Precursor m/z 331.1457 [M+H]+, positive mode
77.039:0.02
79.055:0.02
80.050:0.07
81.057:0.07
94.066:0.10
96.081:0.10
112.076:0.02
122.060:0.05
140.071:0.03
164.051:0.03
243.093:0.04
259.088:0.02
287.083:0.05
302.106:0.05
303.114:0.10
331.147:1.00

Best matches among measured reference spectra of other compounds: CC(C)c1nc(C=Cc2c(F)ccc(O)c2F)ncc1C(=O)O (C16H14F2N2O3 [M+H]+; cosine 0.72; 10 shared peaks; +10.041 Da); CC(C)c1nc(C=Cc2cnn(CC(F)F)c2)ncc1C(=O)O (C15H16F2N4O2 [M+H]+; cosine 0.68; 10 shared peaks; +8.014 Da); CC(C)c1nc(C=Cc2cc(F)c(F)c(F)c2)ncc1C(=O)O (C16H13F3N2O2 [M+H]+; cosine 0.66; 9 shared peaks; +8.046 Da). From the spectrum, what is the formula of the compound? C18H19FN2O3. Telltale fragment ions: 77.039 = phenyl. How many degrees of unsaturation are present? 10. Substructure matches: carboxylic acid; benzene ring; pyrimidine; aryl fluoride. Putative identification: 2-[2-(4-ethoxy-3-fluorophenyl)ethenyl]-4-(propan-2-yl)pyrimidine-5-carboxylic acid. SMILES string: CCOc1ccc(C=Cc2ncc(C(=O)O)c(C(C)C)n2)cc1F. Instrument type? Bruker timsTOF Pro 2. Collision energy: stepped 20/40/60 eV. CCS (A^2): 188.4.
